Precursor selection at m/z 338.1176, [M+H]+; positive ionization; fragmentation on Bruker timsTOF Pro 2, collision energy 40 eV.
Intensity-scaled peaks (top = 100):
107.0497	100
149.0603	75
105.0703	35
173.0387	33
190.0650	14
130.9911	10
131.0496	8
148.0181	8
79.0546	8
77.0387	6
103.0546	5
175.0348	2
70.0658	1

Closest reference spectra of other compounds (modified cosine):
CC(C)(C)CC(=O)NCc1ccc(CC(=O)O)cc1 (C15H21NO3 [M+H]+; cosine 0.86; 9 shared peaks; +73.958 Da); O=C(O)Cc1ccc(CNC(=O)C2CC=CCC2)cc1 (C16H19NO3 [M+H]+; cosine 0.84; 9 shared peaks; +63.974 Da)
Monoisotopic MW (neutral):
337.1096
Which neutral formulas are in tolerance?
C15H19N3O4S (+2.1 ppm), C15H22ClF2NOS (+7.3 ppm), C12H21Cl2N5O2 (+9.2 ppm); 68 CHNOPSFCl formulas within 10 ppm
Formula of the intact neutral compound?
C15H19N3O4S
What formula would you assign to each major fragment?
149.0603 C9H9O2+; 107.0497 C7H7O+; 105.0703 C8H9+
RDBE:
8
Translate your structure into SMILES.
CC(C)n1cnc(S(=O)(=O)NCc2ccc(CC(=O)O)cc2)c1
